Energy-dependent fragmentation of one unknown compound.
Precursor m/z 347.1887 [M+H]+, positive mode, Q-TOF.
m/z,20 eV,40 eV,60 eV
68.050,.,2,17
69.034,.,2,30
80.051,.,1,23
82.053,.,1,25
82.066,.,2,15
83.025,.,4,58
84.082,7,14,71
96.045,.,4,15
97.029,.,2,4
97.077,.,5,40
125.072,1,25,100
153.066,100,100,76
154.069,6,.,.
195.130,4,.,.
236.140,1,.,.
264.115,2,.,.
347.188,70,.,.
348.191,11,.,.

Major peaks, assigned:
153.066 C7H9N2O2+; 97.077 C5H9N2+; 96.045 C5H6NO+; 84.082 C5H10N+; 82.066 C5H8N+; 82.053 C4H6N2+; 69.034 C4H5O+; 68.050 C4H6N+
Empirical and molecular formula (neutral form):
C18H23FN4O2
Annotation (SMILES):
Cc1noc(CCCC(=O)N2CCC(Nc3ccc(F)cc3)CC2)n1
